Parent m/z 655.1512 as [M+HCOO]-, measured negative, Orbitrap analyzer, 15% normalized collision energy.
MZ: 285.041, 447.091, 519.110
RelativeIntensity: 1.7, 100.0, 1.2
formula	C27H30O16
fragments	447.091 C21H19O11-
rdbe	13
class	Flavonoid glycosides
groups	phenol; alcohol; glycoside; benzene ring
smiles	O=c1cc(-c2ccc(OC3OC(CO)C(O)C(O)C3O)c(OC3OC(CO)C(O)C(O)C3O)c2)oc2cc(O)cc(O)c12
name	Luteolin 3',4'-di-O-beta-D-glucopyranoside
